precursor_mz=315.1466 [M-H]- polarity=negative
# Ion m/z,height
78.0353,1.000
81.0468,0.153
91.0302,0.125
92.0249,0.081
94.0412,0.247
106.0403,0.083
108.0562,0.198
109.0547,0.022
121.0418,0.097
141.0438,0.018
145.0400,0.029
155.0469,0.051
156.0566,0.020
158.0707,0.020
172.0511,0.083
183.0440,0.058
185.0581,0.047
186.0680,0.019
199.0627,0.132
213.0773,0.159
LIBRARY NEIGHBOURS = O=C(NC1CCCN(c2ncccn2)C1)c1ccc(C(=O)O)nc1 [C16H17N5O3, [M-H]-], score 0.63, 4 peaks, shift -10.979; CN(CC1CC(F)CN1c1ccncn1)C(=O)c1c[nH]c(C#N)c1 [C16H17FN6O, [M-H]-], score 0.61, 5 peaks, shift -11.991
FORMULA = C16H20N4O3
FRAGMENTS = 213.0773 C11H9N4O-, 199.0627 C10H7N4O-, 108.0562 C5H6N3-, 81.0468 C4H5N2-, 78.0353 C5H4N-
SMILES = Cn1cc(C(NC(=O)c2cccc(C(=O)O)n2)C(C)(C)C)cn1
INSTRUMENT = Bruker timsTOF Pro 2
COLLISION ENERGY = 60 eV
CCS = 178.9
